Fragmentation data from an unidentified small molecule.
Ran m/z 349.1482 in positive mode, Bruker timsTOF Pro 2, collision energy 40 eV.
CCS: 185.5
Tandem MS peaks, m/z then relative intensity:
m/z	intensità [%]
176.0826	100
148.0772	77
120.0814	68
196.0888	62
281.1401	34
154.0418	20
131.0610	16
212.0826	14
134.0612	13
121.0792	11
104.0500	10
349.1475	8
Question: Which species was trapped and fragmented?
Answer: [M+H]+
Question: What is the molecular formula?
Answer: C17H18F2N4O2
Question: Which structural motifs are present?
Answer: amide, aniline nitrogen, benzene ring, pyrrolidine
Question: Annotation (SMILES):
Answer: Cc1cccc(OC(F)F)c1NC(=O)c1ccc(N2CCCC2)nn1
